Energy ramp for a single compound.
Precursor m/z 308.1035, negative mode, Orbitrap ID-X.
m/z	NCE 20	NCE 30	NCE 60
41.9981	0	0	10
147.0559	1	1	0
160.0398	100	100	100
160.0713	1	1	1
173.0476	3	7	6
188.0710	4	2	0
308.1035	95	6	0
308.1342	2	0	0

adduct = [M-H]-
fragments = 160.0398 C9H6NO2-
formula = C17H15N3O3
smiles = Cc1ccc2c(c1)C(=O)N(C(C)C(=O)Nc1cccnc1)C2=O
